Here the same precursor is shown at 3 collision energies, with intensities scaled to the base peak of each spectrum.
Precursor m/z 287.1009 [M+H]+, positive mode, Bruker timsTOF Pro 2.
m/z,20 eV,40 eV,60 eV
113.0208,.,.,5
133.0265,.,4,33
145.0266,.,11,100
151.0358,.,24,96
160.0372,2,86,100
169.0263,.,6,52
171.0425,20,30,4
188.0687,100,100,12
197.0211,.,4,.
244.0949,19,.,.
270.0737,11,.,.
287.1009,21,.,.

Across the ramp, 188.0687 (C9H9F3N+) is the base peak at the low end and 160.0372 (C7H5F3N+) at the high end.
- what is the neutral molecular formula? C13H13F3N2O2
- Best-matching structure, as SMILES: CCN1C(=O)CC(C(N)=O)C1c1cc(F)c(F)c(F)c1
